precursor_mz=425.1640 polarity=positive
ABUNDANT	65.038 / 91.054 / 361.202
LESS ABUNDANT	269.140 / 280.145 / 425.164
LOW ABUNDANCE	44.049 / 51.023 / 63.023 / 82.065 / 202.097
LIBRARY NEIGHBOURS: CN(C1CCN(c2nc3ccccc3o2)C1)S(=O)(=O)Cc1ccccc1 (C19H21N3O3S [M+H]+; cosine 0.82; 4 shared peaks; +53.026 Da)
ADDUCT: [M+H]+
FORMULA: C22H24N4O3S
DIAGNOSTIC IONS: 91.054 = benzyl/tropylium
SMILES: N#Cc1cc2c(nc1N1CC3CN(S(=O)(=O)Cc4ccccc4)CC3C1)CCOC2
INSTRUMENT: Orbitrap ID-X, MSn scans merged into one pseudo-MS2
COLLISION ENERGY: stepped or merged NCE 20/30/40/60
